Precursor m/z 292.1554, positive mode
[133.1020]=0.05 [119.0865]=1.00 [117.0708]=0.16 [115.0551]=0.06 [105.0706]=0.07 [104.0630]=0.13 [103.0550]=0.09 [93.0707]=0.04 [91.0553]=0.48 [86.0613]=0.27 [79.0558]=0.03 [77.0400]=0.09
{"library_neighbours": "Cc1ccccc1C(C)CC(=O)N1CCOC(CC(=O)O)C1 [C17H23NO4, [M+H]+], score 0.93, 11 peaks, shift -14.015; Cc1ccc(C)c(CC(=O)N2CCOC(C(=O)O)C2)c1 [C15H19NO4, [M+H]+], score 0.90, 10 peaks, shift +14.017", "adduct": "[M+H]+", "formula": "C16H21NO4", "fragments": "119.0865 C9H11+, 91.0553 C7H7+, 86.0613 C4H8NO+", "diagnostic_ions": "91.0553 = benzyl/tropylium, 77.0400 = phenyl", "groups": "carboxylic acid; amide; benzene ring; morpholine", "smiles": "Cc1ccc(CCC(=O)N2CCOCC2C(=O)O)c(C)c1", "name": "4-[3-(2,4-dimethylphenyl)propanoyl]morpholine-3-carboxylic acid", "instrument": "Bruker timsTOF Pro 2", "collision_energy": "60 eV", "ccs": "168.1"}
